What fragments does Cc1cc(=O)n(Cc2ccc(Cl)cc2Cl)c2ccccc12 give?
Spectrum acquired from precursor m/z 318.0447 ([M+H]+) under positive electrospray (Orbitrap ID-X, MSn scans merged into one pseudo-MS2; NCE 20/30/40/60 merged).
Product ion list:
Major [> 30 %]: 158.9762, 89.0385 | Moderate [5–30 %]: 122.9995, 98.9995, 318.0448, 124.0073, 72.9838 | Minor [≤ 5 %]: 132.9606, 96.9839, 63.0228, 62.0150, 88.0307
